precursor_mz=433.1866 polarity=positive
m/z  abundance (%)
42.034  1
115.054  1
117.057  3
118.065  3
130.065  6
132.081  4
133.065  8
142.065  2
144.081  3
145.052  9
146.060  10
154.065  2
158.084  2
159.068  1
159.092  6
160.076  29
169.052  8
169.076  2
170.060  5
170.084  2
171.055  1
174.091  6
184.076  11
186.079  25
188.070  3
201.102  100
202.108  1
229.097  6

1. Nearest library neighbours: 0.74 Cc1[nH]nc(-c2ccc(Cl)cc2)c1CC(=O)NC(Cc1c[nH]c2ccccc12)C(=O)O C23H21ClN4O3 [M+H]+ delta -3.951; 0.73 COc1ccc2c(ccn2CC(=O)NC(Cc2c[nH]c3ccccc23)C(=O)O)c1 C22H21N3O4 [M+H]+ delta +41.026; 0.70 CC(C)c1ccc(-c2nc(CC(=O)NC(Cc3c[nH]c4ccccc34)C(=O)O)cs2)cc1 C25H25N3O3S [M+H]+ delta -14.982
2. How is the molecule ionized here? [M+H]+
3. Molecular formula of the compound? C24H24N4O4
4. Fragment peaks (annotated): 229.097 C13H13N2O2+; 201.102 C12H13N2O+; 186.079 C11H10N2O+; 184.076 C12H10NO+; 174.091 C11H12NO+; 169.052 C11H7NO+; 160.076 C10H10NO+; 130.065 C9H8N+
5. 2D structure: C(c1c[nH]c2ccccc12)C(NC(=O)Cc1c(-c2ccc(OC)cc2)n[nH]c1C)C(=O)O
6. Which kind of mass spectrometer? Orbitrap ID-X
7. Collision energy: NCE 60
